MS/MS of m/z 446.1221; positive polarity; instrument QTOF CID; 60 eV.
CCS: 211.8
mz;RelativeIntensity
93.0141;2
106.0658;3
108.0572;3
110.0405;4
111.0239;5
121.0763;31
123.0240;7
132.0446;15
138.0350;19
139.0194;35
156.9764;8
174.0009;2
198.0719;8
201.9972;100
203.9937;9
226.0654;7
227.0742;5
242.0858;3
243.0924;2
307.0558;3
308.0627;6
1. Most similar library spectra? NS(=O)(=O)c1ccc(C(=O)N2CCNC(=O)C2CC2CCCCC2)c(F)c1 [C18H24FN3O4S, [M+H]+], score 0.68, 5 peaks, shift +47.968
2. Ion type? [M+NH4]+
3. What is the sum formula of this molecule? C18H21FN2O5S2
4. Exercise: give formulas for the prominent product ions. 201.9972 C7H5FNO3S+, 138.0350 C7H5FNO+, 132.0446 C8H6NO+
5. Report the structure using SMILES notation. CC(C)(C)S(=O)(=O)Cc1cccc(NC(=O)c2ccc(S(N)(=O)=O)c(F)c2)c1
